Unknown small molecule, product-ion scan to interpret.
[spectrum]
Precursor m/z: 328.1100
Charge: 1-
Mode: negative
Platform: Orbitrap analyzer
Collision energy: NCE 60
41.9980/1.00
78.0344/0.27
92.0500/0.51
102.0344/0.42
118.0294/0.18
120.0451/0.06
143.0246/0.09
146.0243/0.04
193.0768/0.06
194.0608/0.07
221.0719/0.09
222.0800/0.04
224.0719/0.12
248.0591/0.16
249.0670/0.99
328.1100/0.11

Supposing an [M-H]- ion, M works out to 328.1100 + 1.0073 = 329.1173 Da.
Mass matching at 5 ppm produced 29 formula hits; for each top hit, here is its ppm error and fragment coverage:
C17H16FN3O3 -0.9 ppm, 100%
C12H17ClFN7O +1.7 ppm, 100%
C11H17FN7O2P +2.2 ppm, 100%
C20H15N3O2 +2.6 ppm, 100%
C10H13F2N9O2 +3.8 ppm, 100%
Tied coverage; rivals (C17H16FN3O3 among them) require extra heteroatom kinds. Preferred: C20H15N3O2, +2.6 ppm, RDBE 15.
Assign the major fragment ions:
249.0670 C15H9N2O2-, loss of C5H5N
221.0719 C14H9N2O-, loss of C6H5NO
194.0608 C13H8NO-, loss of C7H6N2O
143.0246 C8H3N2O-, loss of C12H11NO
118.0294 C7H4NO-, loss of C13H10N2O
102.0344 C7H4N-, loss of C13H10N2O2
92.0500 C6H6N-, loss of C14H8N2O2
78.0344 C5H4N-, loss of C15H10N2O2
41.9980 CNO-, loss of C19H14N2O; cyanate
Parts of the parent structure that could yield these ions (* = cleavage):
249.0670 *C(=O)Nc1ccc(N2Cc3ccccc3C2=O)cc1
221.0719 *Nc1ccc(N2Cc3ccccc3C2=O)cc1
118.0294 *C(=O)Nc1ccc(*)cc1
92.0500 *Nc1ccc(*)cc1
With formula C20H15N3O2, the structure that explains the spectrum is O=C(Nc1ccc(N2Cc3ccccc3C2=O)cc1)c1cccnc1.
